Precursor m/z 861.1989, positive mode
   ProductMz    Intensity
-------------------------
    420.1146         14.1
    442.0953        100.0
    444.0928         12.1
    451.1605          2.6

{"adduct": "[2M+Na]+", "formula": "C21H17N5O3S", "rdbe": "16", "instrument": "Bruker timsTOF Pro 2", "collision_energy": "20 eV", "ccs": "272.1"}
